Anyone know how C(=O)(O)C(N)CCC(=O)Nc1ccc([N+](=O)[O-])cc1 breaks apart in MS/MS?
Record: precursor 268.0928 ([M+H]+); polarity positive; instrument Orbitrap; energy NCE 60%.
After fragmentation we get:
abundant (30-100%): m/z 84.0441 [C4H6NO+]
less abundant (5-30%): m/z 56.0493 [C3H6N+]; 122.0473 [C6H6N2O+]
low abundance (0-5%): m/z 41.0385 [C3H5+]; 85.0281 [C4H5O2+]
